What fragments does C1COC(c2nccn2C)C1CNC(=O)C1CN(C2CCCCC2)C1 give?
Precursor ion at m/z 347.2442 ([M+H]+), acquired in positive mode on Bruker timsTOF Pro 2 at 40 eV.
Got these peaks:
(83.0499 0.04) <C5H7O+> | (83.0863 0.09) <C6H11+> | (95.0610 0.06) <C5H7N2+> | (111.0553 0.02) <C5H7N2O+> | (112.1124 0.23) <C7H14N+> | (122.0841 0.02) <C7H10N2+> | (123.0923 0.06) <C7H11N2+> | (134.0849 0.04) <C8H10N2+> | (135.0921 0.19) <C8H11N2+> | (147.0923 0.12) <C9H11N2+> | (151.0872 0.05) <C8H11N2O+> | (153.1027 1.00) <C8H13N2O+> | (165.1026 0.93) <C9H13N2O+> | (195.1497 0.04) <C11H19N2O+> | (218.1294 0.09) <C12H16N3O+> | (236.1401 0.51) <C12H18N3O2+>
CCS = 189.9
